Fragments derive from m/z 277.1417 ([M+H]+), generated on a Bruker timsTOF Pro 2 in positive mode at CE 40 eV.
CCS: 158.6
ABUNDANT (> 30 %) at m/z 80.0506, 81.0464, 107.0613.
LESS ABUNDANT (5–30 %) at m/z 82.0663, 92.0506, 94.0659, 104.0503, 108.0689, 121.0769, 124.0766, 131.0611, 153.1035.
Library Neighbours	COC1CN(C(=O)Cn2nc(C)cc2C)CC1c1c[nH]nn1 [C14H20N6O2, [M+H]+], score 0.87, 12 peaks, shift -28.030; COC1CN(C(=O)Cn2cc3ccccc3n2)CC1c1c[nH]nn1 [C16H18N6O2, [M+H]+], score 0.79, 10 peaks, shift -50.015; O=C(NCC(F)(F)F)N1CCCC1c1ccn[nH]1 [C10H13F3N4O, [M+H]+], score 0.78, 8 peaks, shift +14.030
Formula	C12H16N6O2
Smiles	COC1CN(C(=O)Cn2cccn2)CC1c1c[nH]nn1
